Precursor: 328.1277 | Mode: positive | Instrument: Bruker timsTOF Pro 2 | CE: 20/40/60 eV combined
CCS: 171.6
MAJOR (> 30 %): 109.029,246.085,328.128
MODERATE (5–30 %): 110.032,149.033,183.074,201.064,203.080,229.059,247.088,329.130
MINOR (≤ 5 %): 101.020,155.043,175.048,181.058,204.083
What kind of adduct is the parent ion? [M+H]+
What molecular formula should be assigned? C15H16F3N3O2
Label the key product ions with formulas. 246.085 C10H11F3N3O+; 229.059 C10H8F3N2O+; 203.080 C9H10F3N2+; 201.064 C9H8F3N2+; 109.029 C6H5O2+
Calc. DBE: 8
Assigned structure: Cc1ccc(C(=O)N2CCCC(c3cc(C(F)(F)F)[nH]n3)C2)o1
